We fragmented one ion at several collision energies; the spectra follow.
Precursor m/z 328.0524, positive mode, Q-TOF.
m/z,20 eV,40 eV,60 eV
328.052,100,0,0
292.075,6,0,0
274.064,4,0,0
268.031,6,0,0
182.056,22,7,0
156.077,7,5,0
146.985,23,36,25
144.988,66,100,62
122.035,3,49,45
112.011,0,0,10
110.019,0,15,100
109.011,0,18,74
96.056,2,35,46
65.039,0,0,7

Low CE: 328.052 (C13H15ClN3O3S+) most intense. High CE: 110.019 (C6H6S+) most intense.
{"adduct": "[M+H]+", "fragments": "182.056 C7H8N3O3+; 144.988 C6H6ClS+; 122.035 C5H4N3O+; 110.019 C6H6S+; 109.011 C6H5S+; 96.056 C4H6N3+", "formula": "C13H14ClN3O3S", "smiles": "COC(=O)Cn1ccc(NC(=O)C(C)c2ccc(Cl)s2)n1"}
